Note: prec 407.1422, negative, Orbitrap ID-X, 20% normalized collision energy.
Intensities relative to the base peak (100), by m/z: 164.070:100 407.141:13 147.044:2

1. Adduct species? [M-H]-
2. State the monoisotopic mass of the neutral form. 408.1508
3. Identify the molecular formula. C23H24N2O3S
4. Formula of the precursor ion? C23H23N2O3S-
5. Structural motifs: carboxylic acid, amide, benzene ring, thiazole
6. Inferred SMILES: CC(C)c1ccc(-c2nc(CC(=O)NC(Cc3ccccc3)C(=O)O)cs2)cc1
